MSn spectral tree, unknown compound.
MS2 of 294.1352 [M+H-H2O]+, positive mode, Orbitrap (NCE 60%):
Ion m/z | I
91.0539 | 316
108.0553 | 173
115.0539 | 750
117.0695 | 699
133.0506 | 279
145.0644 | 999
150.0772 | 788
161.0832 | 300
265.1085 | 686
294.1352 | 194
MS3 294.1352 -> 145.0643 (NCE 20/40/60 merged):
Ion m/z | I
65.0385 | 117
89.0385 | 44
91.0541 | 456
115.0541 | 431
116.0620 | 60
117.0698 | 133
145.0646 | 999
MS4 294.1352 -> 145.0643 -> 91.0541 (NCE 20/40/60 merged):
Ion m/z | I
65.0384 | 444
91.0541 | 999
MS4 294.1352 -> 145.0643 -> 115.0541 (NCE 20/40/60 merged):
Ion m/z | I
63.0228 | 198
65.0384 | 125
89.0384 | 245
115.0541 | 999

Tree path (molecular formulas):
C16H16N5O+ -(C6H7N5)-> C10H9O+ -(C3H2O)-> C7H7+
C16H16N5O+ -(C6H7N5)-> C10H9O+ -(CH2O)-> C9H7+
Question: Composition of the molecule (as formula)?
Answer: C16H17N5O2
Question: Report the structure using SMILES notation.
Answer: Cn1cnc2c(NCC(O)c3ccc4c(c3)CCO4)ncnc21
